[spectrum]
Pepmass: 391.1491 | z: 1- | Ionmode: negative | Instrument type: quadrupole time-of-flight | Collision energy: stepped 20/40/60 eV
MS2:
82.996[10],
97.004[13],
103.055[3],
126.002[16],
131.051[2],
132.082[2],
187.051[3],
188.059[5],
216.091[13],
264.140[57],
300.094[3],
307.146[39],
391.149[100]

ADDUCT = [M-H]-
FORMULA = C23H24N2O2S
NAME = N-[(1S)-1-(3-methylphenyl)ethyl]-3-phenyl-2-[(thiophen-2-yl)formamido]propanamide
SMILES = Cc1cccc(C(C)NC(=O)C(Cc2ccccc2)NC(=O)c2cccs2)c1
